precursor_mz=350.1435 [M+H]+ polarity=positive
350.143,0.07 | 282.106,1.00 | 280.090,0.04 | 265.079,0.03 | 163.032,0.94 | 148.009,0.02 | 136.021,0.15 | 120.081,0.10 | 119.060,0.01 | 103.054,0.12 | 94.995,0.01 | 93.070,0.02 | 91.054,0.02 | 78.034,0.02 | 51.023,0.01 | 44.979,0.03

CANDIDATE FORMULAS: C19H19N5S (+0.3 ppm), C15H24FNO5S (+0.9 ppm), C16H17F2N5O2 (+3.4 ppm), C17H26Cl2FNO (-3.8 ppm), C18H24ClN3S (-4.9 ppm); 32 CHNOPSFCl formulas within 5 ppm
FORMULA: C19H19N5S
PRECURSOR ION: C19H20N5S+
FRAGMENTS: 282.106 C16H16N3S+, 163.032 C8H7N2S+, 103.054 C8H7+
DIAGNOSTIC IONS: 91.054 = benzyl/tropylium
SMILES: Cc1nc(NCc2ccccc2Cn2ccnc2)c2c(C)csc2n1
INSTRUMENT: Orbitrap ID-X, MSn scans merged into one pseudo-MS2
COLLISION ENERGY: merged NCE 20/30/40/60
